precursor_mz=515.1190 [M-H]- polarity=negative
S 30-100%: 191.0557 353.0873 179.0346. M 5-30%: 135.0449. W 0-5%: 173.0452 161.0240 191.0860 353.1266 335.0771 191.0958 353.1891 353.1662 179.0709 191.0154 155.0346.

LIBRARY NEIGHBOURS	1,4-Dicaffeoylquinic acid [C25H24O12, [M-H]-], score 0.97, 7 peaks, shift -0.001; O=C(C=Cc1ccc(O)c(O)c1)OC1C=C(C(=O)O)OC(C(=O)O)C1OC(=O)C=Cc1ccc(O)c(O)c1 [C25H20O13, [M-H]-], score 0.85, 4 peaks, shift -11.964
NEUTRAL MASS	516.1268
CANDIDATE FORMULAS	C17H28N2O14S (+0.3 ppm), C25H24O12 (-1.0 ppm), C14H26ClFN10O4S2 (+2.0 ppm), C24H22F2N4O5S (-3.1 ppm); 284 CHNOPSFCl formulas within 5 ppm
FORMULA	C25H24O12
PRECURSOR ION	C25H23O12-
FRAGMENTS	353.0873 C16H17O9-, 191.0557 C7H11O6-, 179.0346 C9H7O4-, 173.0452 C7H9O5-, 135.0449 C8H7O2-
CLASS	Organic oxygen compounds > Organooxygen compounds > Alcohols and polyols
NP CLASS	Shikimates and Phenylpropanoids > Phenylpropanoids (C6-C3)
SMILES	O=C(C=Cc1ccc(O)c(O)c1)OC1CC(O)(C(=O)O)CC(OC(=O)C=Cc2ccc(O)c(O)c2)C1O
NAME	Dicaffeoylquinic acid
INSTRUMENT	Orbitrap ID-X
COLLISION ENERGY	NCE 30
